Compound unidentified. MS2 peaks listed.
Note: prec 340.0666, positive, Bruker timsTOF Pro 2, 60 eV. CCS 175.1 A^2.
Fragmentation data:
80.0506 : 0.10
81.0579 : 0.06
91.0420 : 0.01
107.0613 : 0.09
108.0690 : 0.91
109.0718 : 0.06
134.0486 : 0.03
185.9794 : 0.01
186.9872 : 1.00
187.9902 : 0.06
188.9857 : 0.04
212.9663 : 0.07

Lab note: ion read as [M+H]+, so M = 340.0666 - 1.0073 = 339.0593 Da.
The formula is C14H18BrN3O2 (+3.2 ppm, RDBE 7).
Fragment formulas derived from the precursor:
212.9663 C7H6BrN2O+, loss of C7H13NO
186.9872 C6H8BrN2+, loss of C8H11NO2
108.0690 C6H8N2+, loss of C8H11BrNO2
107.0613 C6H7N2+, loss of C8H12BrNO2
80.0506 C5H6N+, loss of C9H13BrN2O2
The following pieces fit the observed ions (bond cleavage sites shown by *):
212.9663 *C(=O)Nc1ccnc(C)c1Br
186.9872 *Nc1ccnc(C)c1Br
108.0690 *Nc1ccnc(C)c1*
107.0613 *Nc1ccnc(C)c1*
Spectrum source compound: Cc1nccc(NC(=O)NC2CCOC2C2CC2)c1Br, C14H18BrN3O2.
